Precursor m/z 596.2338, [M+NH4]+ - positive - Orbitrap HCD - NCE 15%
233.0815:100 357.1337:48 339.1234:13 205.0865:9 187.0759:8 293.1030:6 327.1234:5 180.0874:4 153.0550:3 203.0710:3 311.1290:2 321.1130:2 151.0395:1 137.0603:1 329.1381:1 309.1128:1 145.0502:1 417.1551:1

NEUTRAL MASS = 578.1999
CANDIDATE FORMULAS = C28H34O13 (+0.1 ppm), C17H37Cl2N10O6P (-2.2 ppm), C30H36F2O5S2 (+4.8 ppm); 339 CHNOPSFCl formulas within 5 ppm
FORMULA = C28H34O13
FRAGMENTS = 357.1337 C20H21O6+; 339.1234 C20H19O5+; 233.0815 C13H13O4+; 205.0865 C12H13O3+; 187.0759 C12H11O2+
GROUPS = ester, phenol, alcohol, methoxy, glycoside, benzene ring
SMILES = COc1cc(C2OCC3(OC(C)=O)C(c4ccc(OC5OC(CO)C(O)C(O)C5O)c(OC)c4)OCC23)ccc1O
NAME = 8-Hydroxypinoresinol-acetat
REPORTED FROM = Olea europaea
